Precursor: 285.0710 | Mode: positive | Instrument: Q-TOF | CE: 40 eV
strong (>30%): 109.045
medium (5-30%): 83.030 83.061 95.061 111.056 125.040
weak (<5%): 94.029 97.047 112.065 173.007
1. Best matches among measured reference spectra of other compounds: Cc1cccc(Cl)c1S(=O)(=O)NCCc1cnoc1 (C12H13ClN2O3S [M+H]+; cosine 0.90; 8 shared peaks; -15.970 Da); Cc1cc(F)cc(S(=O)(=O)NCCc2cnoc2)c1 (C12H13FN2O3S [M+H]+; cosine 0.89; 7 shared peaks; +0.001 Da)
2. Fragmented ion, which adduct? [M+H]+
3. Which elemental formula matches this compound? C12H13FN2O3S
4. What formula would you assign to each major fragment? 173.007 C7H6FO2S+, 109.045 C7H6F+, 83.061 C4H7N2+
5. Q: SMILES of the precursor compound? Fc1cccc(C)c1S(=O)(=O)NCCc1cnoc1
6. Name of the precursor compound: 2-fluoro-6-methyl-N-[2-(1,2-oxazol-4-yl)ethyl]benzene-1-sulfonamide
